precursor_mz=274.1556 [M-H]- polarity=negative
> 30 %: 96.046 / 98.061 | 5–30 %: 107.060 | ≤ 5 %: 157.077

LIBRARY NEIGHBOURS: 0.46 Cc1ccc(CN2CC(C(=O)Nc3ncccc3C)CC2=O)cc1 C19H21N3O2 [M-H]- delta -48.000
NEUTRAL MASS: 275.1634
FORMULA: C15H21N3O2
FRAGMENTS: 107.060 C6H7N2-; 98.061 C5H8NO-; 96.046 C5H6NO-
SMILES: c1(C)ncccc1NC(=O)CC(C)N1CCCCC1=O
INSTRUMENT: Bruker timsTOF Pro 2
COLLISION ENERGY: 60 eV
CCS: 167.3
